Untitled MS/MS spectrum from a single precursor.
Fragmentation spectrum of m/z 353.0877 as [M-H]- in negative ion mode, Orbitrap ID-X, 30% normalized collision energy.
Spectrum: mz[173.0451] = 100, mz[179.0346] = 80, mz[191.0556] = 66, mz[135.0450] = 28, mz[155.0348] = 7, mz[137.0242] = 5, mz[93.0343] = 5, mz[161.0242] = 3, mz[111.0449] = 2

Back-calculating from [M-H]-, 353.0877 + 1.0073 yields a neutral mass of 354.0950 Da.
Neutral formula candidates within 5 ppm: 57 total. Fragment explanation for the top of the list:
C10H11FN10O4 +0.3 ppm, 100%
C16H18O9 -0.3 ppm, 100%
C12H14F4N4O4 -0.4 ppm, 100%
C11H15N8O4P -1.2 ppm, 100%
C13H18F3N2O4P -1.8 ppm, 100%
Rather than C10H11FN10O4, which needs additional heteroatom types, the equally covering C16H18O9 is selected (-0.3 ppm, RDBE 8).
Interpretation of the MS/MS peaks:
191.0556 C7H11O6-, loss of a caffeoyl unit (C9H6O3); quinate
179.0346 C9H7O4-, loss of C7H10O5; caffeate
173.0451 C7H9O5-, loss of C9H8O4
155.0348 C7H7O4-, loss of C9H10O5
137.0242 C7H5O3-, loss of C9H12O6
135.0450 C8H7O2-, loss of C8H10O7
93.0343 C6H5O-, loss of C10H12O8
Solution: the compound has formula C16H18O9 and SMILES O=C(C=Cc1ccc(O)c(O)c1)OC1C(O)CC(O)(C(=O)O)CC1O.
NPClassifier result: Shikimates and Phenylpropanoids / Phenylpropanoids (C6-C3) / Cinnamic acids and derivatives
